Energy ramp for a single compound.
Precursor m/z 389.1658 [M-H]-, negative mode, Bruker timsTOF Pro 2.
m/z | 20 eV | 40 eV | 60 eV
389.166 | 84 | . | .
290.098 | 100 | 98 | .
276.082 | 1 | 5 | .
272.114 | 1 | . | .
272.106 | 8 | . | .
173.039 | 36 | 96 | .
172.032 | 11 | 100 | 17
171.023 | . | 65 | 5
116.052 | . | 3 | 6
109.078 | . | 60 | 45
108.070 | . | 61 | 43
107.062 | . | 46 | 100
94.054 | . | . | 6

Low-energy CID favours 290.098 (C14H16N3O2S-), whereas high-energy CID favours 107.062 (C6H7N2-).
Annotate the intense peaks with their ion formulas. 290.098 C14H16N3O2S-; 173.039 C6H9N2O2S-; 171.023 C6H7N2O2S-; 109.078 C6H9N2-; 108.070 C6H8N2-; 107.062 C6H7N2-
Elemental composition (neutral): C19H26N4O3S
Annotated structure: CCC(C)NC(=O)Cn1nc(C)c(S(=O)(=O)N2CCc3ccccc32)c1C
